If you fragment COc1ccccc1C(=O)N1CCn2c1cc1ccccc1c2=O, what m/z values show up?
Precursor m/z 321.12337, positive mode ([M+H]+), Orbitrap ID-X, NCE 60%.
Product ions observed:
+++, >30%: 135.04358 | ++, 5-30%: 79.05382, 95.04874, 105.04428 | +, <5%: 77.03821, 92.02533, 185.07057
